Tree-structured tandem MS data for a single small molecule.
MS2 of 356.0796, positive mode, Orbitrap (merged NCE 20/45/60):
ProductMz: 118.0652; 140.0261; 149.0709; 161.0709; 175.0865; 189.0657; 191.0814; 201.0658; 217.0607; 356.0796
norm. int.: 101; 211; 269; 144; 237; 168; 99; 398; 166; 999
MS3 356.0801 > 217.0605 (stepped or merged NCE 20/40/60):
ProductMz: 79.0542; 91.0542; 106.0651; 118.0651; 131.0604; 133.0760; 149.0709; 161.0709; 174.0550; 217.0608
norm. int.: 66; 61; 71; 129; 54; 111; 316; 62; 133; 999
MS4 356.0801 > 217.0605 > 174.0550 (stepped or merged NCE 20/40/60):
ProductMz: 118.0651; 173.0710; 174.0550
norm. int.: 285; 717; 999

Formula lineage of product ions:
C18H15ClN3O3+ -(C7H6ClN)-> C11H9N2O3+ -(CHNO)-> C10H8NO2+
Question: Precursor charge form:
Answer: [M+H]+
Question: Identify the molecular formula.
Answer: C18H14ClN3O3
Question: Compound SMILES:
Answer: c1cc(Cl)cc(N2CC(=O)Nc3c(oc4nc(C)cc(C)c34)C2=O)c1
Question: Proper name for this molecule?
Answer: 4-(3-chlorophenyl)-8,10-dimethyl-3,4-dihydro-1H-pyrido[3',2':4,5]furo[3,2-e][1,4]diazepine-2,5-dione
